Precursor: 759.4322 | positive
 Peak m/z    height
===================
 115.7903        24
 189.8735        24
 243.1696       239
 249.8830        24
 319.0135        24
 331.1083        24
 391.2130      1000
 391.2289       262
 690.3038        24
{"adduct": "[2M+Na]+", "formula": "C21H28N4O2", "instrument": "Bruker timsTOF Pro 2", "collision_energy": "40 eV", "ccs": "274.8"}
